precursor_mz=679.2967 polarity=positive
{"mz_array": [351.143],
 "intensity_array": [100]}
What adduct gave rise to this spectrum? [2M+Na]+. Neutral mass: 328.1535. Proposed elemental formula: C17H20N4O3. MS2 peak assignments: 351.143 C17H20N4NaO3+. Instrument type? Bruker timsTOF Pro 2. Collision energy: 20 eV. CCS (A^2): 253.0.
